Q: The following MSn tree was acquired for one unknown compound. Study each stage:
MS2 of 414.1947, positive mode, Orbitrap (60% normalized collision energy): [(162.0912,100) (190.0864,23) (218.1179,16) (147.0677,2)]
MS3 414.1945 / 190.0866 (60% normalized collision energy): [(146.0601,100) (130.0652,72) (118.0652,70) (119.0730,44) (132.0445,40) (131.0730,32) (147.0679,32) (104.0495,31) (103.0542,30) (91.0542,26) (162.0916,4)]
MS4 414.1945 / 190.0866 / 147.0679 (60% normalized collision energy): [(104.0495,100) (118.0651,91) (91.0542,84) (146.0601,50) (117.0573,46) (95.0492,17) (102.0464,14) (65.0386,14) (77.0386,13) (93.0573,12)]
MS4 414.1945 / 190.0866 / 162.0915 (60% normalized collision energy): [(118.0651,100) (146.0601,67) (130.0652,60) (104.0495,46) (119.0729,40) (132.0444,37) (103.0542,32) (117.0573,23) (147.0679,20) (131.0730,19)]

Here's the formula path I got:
C23H29ClN3O2+, minus C12H17ClN2 gives C11H12NO2+, minus C2H3O gives C9H9NO+
C23H29ClN3O2+, minus C12H17ClN2 gives C11H12NO2+, minus CO gives C10H12NO+
{"adduct": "[M+H]+", "formula": "C23H28ClN3O2", "smiles": "COc1cccc2c1CCC(=O)N2CCCN1CCN(c2cccc(Cl)c2)CC1"}
